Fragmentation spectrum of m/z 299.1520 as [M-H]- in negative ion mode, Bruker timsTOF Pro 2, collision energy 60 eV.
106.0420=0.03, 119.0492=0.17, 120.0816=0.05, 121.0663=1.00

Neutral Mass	300.1586
Formula	C16H20N4O2
Fragments	121.0663 C8H9O-, 120.0816 C8H10N-, 119.0492 C8H7O-
Smiles	Cc1ccc(OCC(=O)NC2CCc3ncnn3C2)cc1C
Name	2-(3,4-dimethylphenoxy)-N-{5H,6H,7H,8H-[1,2,4]triazolo[1,5-a]pyridin-6-yl}acetamide
